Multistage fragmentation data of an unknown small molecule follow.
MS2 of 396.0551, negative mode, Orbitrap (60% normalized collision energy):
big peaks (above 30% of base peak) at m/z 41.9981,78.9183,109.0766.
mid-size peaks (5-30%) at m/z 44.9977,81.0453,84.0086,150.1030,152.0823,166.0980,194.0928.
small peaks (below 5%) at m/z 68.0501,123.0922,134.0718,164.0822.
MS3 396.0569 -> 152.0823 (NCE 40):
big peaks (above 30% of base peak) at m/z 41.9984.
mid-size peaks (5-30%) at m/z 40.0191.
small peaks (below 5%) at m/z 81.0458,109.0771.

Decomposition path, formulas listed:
C16H19BrN3O4- -(C9H9BrO3)-> C7H10N3O-
1. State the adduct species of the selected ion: [M+HCOO]-
2. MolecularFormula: C15H18BrN3O2
3. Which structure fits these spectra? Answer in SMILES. CCCc1cc(C(=O)NCC(O)c2cccc(Br)c2)n[nH]1
